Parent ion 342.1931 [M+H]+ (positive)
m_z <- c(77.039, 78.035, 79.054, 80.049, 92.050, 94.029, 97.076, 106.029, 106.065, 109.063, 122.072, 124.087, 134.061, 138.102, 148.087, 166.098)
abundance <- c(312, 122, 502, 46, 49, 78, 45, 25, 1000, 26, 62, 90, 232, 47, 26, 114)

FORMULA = C18H23N5O2
PRECURSOR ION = C18H24N5O2+
FRAGMENTS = 166.098 C8H12N3O+, 134.061 C8H8NO+, 124.087 C6H10N3+, 122.072 C6H8N3+, 106.065 C7H8N+, 94.029 C5H4NO+, 78.035 C5H4N+, 77.039 C6H5+
SMILES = CN(C)c1nccc(C2CN(C(=O)c3cccn3C3CC3)CCO2)n1
INSTRUMENT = Bruker timsTOF Pro 2
COLLISION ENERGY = 60 eV
CCS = 185.1
